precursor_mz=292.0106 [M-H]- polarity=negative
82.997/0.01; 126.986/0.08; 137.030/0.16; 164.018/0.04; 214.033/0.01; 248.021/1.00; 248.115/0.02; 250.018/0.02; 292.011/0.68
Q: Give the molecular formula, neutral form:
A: C13H11NO3S2
Q: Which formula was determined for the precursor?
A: C13H10NO3S2-
Q: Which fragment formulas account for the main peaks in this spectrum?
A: 248.021 C12H10NOS2-, 164.018 C8H6NOS-, 137.030 C7H7NS-, 126.986 C5H3O2S-
Q: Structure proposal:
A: O=C(Nc1sc2c(c1C(=O)O)CCC2)c1ccsc1
Q: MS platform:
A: Bruker timsTOF Pro 2
Q: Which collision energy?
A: 20 eV
Q: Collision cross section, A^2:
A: 163.0
